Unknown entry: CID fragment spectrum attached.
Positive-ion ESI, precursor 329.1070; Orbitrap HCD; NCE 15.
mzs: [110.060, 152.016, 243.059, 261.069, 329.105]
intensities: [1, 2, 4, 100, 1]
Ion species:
[M+H]+
Monoisotopic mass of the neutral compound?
328.0994
Formula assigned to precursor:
C16H17N4O2S+
Main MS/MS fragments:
261.069 C13H13N2O2S+; 243.059 C13H11N2OS+
Assign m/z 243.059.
C13H11N2OS+
Interpret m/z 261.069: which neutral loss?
C3H4N2
Formula:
C16H16N4O2S
Compute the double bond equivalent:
11
Structural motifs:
amide; thiophene; pyrazole
Inferred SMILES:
O=C(NCC(c1cccs1)n1cccn1)c1cc(C2CC2)on1
